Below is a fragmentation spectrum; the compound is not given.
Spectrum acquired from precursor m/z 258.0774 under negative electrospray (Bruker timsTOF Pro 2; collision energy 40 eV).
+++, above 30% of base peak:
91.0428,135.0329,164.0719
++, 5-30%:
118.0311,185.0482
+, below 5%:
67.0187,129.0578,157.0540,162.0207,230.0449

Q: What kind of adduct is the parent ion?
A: [M-H]-
Q: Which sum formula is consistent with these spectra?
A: C14H13NO4
Q: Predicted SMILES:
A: CCOC(=O)c1ccc(NC(=O)c2ccoc2)cc1
Q: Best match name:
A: ethyl 4-(furan-3-amido)benzoate
